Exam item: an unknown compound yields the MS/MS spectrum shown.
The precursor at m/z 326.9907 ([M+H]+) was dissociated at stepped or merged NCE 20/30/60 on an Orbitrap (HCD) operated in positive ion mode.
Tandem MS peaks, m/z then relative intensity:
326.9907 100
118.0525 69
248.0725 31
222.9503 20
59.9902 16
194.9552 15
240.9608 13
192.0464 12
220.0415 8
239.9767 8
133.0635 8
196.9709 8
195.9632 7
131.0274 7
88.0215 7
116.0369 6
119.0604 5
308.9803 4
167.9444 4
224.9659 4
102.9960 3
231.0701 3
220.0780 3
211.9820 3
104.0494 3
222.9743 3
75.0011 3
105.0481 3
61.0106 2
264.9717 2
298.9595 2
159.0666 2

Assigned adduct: [M+H]+. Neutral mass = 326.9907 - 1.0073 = 325.9834 Da.
The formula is C11H11BrN4OS (-0.8 ppm, RDBE 8).
What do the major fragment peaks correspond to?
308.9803 C11H10BrN4S+, loss of water (H2O)
248.0725 C11H12N4OS+, loss of a bromine radical (Br)
231.0701 C11H11N4S+, loss of BrHO
220.0780 C10H12N4S+, loss of CBrO
220.0415 C9H8N4OS+, loss of C2H4Br
192.0464 C8H8N4S+, loss of C3H4BrO
167.9444 C6H3BrN+, loss of C5H9N3OS
Fragment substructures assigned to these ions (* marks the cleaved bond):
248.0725 *c1ccc(N)c(-c2n[nH]c(SCC)nc2=O)c1
220.0415 *Sc1nc(=O)c(-c2cc(*)ccc2N)n[nH]1
167.9444 *c1cc(Br)ccc1N
Formula C11H11BrN4OS - structure CCSc1nc(=O)c(-c2cc(Br)ccc2N)n[nH]1.
Which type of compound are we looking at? Aryl thioethers
